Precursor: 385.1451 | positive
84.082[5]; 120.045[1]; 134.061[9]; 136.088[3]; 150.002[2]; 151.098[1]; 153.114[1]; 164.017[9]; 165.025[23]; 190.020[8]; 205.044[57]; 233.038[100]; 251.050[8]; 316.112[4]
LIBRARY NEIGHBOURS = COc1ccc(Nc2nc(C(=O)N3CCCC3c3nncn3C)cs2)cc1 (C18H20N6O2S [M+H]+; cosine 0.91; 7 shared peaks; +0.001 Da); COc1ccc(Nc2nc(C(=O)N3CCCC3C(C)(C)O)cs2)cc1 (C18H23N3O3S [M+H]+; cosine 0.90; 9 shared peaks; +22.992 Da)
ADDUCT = [M+H]+
CANDIDATE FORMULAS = C16H27Cl2FN2O3 (-1.2 ppm), C18H20N6O2S (+2.5 ppm), C11H20F3N8O2P (-5.4 ppm), C12H25ClN6O4S (+8.3 ppm); 126 CHNOPSFCl formulas within 10 ppm
FORMULA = C18H20N6O2S
DIAGNOSTIC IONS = 84.082 = tetrahydropyridinium (piperidine type)
NAME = N-(4-methoxyphenyl)-4-[2-(1H-1,2,4-triazol-3-yl)piperidine-1-carbonyl]-1,3-thiazol-2-amine
SMILES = COc1ccc(Nc2nc(C(=O)N3CCCCC3c3nc[nH]n3)cs2)cc1
INSTRUMENT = Bruker timsTOF Pro 2
COLLISION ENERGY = 40 eV
CCS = 191.0
